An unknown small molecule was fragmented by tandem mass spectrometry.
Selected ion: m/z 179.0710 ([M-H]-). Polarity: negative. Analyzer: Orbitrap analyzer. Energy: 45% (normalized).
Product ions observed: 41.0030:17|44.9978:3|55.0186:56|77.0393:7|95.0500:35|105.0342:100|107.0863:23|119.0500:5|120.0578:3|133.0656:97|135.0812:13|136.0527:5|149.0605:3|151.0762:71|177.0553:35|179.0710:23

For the [M-H]- case the neutral comes to 179.0710 + 1.0073 = 180.0783 Da.
Within 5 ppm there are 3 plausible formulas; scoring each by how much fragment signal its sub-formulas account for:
C8H14F2S -0.8 ppm, 12%
C10H12O3 -2.0 ppm, 100%
C5H13ClN4O +2.7 ppm, 15%
A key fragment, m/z 133.0656, matches C9H9O- derived from C10H12O3 and has no counterpart in C5H13ClN4O.
Most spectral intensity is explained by C10H12O3; it sits at -2.0 ppm with RDBE 5.
Fragment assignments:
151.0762 C9H11O2-, loss of carbon monoxide (CO)
136.0527 C8H8O2-, loss of C2H3O
135.0812 C9H11O-, loss of CO2
133.0656 C9H9O-, loss of CH2O2
119.0500 C8H7O-, loss of C2H4O2
107.0863 C8H11-, loss of C2O3
105.0342 C7H5O-, loss of C3H6O2
95.0500 C6H7O-, loss of C4H4O2
77.0393 C6H5-, loss of C4H6O3
We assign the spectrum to 6-ethyl-2,4-dihydroxy-3-methylbenzaldehyde, formula C10H12O3, SMILES CCc1cc(O)c(C)c(O)c1C=O.
What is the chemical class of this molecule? Organooxygen compounds / Carbonyl compounds
